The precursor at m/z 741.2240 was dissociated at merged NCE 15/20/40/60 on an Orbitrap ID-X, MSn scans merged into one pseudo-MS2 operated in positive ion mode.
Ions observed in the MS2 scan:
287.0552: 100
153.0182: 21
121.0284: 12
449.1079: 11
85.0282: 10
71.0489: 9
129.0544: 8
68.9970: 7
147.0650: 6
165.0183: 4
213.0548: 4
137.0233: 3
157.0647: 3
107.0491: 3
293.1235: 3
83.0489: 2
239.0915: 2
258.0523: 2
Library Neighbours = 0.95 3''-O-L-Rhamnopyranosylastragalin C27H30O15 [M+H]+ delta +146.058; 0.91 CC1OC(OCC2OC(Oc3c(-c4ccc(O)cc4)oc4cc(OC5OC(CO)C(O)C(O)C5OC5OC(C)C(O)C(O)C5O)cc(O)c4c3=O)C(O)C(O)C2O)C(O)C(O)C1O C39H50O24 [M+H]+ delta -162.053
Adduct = [M+H]+
Formula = C33H40O19
Diagnostic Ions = 153.0182 = flavonoid A-ring RDA ion (1,3A+)
Rdbe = 14
Class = Phenylpropanoids and polyketides > Flavonoids > Flavonoid glycosides
Smiles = CC1OC(OCC2OC(Oc3c(-c4ccc(O)cc4)oc4cc(O)cc(O)c4c3=O)C(OC3OC(C)C(O)C(O)C3O)C(O)C2O)C(O)C(O)C1O
Name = Clitorin
Reported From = Lysimachia nummularia, Lysimachia fortunei and 12 more
